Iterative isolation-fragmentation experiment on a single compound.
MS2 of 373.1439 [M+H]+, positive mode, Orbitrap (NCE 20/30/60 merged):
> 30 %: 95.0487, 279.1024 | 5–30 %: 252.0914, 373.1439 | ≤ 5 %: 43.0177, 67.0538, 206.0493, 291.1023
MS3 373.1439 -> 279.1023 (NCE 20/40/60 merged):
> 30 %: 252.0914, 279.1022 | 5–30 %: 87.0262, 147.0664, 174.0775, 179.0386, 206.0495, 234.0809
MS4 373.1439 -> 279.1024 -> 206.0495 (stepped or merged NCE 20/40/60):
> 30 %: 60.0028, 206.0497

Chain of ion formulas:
C17H21N6O2S+ -(C6H6O)-> C11H15N6OS+ -(C3H7NO)-> C8H8N5S+
Write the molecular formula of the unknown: C17H20N6O2S. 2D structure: Cc1ccc(CNC(=O)c2nc(N3CCSCC3)c3cnn(C)c3n2)o1. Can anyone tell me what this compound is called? 1-METHYL-N-[(5-METHYLFURAN-2-YL)METHYL]-4-(THIOMORPHOLIN-4-YL)-1H-PYRAZOLO[3,4-D]PYRIMIDINE-6-CARBOXAMIDE.
